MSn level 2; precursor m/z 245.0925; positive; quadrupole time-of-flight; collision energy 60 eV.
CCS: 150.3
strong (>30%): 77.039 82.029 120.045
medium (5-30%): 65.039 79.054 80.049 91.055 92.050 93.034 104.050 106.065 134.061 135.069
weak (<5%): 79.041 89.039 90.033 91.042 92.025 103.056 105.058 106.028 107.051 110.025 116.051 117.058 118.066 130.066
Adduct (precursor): [M+H]+. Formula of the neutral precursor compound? C13H12N2O3. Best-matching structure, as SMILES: Cc1cc(C(=O)N2CCOc3ccccc32)on1.
